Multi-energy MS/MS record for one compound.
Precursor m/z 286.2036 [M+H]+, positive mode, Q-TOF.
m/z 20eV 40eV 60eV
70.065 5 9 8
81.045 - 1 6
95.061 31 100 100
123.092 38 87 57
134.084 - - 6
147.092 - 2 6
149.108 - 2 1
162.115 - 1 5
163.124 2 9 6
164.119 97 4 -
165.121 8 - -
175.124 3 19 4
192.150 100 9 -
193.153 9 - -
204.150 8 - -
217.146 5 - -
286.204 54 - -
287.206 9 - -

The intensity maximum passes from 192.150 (C11H18N3+) at low energy to 95.061 (C5H7N2+) at high energy.
fragments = 192.150 C11H18N3+; 175.124 C11H15N2+; 164.119 C9H14N3+; 123.092 C7H11N2+; 95.061 C5H7N2+
formula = C16H23N5
smiles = Cc1n[nH]cc1CN1CCCC1c1nc2c([nH]1)CCCC2
